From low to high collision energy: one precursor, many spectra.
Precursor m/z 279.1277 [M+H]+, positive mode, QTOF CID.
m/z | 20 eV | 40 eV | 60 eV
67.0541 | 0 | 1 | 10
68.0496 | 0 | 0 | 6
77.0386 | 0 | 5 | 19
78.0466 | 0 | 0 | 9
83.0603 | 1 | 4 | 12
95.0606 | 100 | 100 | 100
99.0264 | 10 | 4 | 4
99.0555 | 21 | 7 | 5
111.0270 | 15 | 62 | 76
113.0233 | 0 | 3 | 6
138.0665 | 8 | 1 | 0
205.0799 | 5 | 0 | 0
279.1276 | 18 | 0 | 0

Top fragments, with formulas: 111.0270 C6H7S+, 99.0555 C4H7N2O+, 95.0606 C5H7N2+, 83.0603 C4H7N2+. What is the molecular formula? C13H18N4OS. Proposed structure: Cc1ccsc1CNC(=O)N(C)Cc1cnn(C)c1.
